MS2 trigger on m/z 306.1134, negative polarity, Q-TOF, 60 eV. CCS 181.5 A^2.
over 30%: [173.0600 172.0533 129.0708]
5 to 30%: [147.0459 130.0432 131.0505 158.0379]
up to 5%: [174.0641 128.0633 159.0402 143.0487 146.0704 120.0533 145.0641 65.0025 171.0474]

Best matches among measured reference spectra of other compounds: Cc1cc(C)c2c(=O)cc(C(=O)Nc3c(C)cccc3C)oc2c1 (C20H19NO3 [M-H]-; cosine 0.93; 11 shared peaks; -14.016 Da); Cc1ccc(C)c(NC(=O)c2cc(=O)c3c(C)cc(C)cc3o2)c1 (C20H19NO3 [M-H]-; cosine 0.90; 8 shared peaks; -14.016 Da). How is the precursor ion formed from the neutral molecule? [M-H]-. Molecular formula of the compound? C19H17NO3. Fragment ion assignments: 173.0600 C11H9O2-; 172.0533 C11H8O2-; 129.0708 C10H9-. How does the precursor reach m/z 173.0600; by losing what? C8H7NO. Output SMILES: Cc1cccc(NC(=O)c2cc(=O)c3c(C)cc(C)cc3o2)c1.
